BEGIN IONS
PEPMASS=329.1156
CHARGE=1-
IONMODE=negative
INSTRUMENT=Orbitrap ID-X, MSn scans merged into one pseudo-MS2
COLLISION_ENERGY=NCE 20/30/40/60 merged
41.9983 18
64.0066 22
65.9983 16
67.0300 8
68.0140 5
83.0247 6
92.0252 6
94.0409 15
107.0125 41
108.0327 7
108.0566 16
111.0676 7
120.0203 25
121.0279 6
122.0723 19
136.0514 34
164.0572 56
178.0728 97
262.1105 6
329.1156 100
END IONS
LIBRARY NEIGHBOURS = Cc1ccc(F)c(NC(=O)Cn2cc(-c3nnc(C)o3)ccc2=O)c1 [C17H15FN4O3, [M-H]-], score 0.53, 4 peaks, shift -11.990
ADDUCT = [M-H]-
FORMULA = C15H15FN6O2
DIAGNOSTIC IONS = 41.9983 = cyanate
GROUPS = amide, benzene ring, pyrimidine, aryl fluoride
SMILES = CCn1nnc2c(=O)n(CC(=O)NCc3ccc(F)cc3)cnc21
